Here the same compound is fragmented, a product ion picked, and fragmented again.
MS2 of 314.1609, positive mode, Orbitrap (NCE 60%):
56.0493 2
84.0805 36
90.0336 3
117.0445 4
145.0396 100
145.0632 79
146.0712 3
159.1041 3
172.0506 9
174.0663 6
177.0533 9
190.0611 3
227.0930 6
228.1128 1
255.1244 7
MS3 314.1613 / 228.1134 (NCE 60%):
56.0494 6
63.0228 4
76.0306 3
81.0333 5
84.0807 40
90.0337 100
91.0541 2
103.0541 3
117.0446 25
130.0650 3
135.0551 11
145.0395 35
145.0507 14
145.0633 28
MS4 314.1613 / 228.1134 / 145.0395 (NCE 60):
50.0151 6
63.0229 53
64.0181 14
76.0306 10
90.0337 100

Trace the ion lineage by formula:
C16H20N5O2+, minus C3H6N2O gives C13H14N3O+
{"adduct": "[M+H]+", "formula": "C16H19N5O2", "smiles": "CNC(=O)C1CCCCN1C(=O)c1ccc(-n2cnnc2)cc1"}
